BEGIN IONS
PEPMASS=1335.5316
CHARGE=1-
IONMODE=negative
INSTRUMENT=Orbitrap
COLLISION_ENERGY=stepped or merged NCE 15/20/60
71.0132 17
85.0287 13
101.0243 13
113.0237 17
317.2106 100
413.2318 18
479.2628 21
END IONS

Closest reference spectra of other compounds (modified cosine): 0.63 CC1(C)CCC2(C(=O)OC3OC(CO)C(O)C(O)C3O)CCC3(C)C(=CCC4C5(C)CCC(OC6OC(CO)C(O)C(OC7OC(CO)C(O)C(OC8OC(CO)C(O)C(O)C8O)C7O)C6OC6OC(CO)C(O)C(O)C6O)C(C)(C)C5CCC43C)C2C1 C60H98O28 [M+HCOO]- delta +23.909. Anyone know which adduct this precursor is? [M+HCOO]-. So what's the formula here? C56H90O33. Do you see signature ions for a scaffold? 113.0237 = hexuronic-acid or hexose ring fragment. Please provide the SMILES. C=C1CC23CCC4C(C)(C(=O)OC5OC(CO)C(O)C(OC6OC(CO)C(O)C(O)C6O)C5OC5OC(CO)C(O)C(O)C5O)CCCC4(C)C2CCC1(OC1OC(CO)C(O)C(OC2OC(CO)C(O)C(O)C2O)C1OC1OC(CO)C(O)C(O)C1O)C3. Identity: Rebaudioside m.
